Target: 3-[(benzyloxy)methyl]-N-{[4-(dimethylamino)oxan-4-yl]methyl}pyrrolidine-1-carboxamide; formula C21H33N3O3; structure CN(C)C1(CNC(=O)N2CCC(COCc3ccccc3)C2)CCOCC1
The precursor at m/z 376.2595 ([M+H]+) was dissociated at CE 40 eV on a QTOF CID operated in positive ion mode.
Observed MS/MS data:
m/z=91.055 y=999 label=C7H7+
m/z=128.071 y=197 label=C6H10NO2+
m/z=192.139 y=154 label=C12H18NO+
m/z=185.129 y=87 label=C9H17N2O2+
m/z=97.066 y=76 label=C6H9O+
m/z=100.077 y=63 label=C5H10NO+
m/z=174.129 y=55 label=C12H16N+
m/z=331.203 y=44 label=C19H27N2O3+
m/z=218.119 y=41 label=C13H16NO2+
m/z=301.192 y=21 label=C18H25N2O2+
